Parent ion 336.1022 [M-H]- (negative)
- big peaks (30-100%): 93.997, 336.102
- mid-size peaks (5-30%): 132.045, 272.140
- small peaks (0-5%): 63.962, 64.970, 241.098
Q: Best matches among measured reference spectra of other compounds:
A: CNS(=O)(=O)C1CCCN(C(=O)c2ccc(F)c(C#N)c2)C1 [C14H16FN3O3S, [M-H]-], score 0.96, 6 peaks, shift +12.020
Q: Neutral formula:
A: C15H19N3O4S
Q: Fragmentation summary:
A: 132.045 C8H6NO-, 93.997 CH4NO2S-
Q: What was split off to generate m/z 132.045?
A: C7H12N2O3S
Q: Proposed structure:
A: CNS(=O)(=O)C1CCCN(C(=O)c2cc3nc(C)ccc3o2)C1
Q: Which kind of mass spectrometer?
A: Bruker timsTOF Pro 2
Q: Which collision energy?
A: 20 eV
Q: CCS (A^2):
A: 180.8
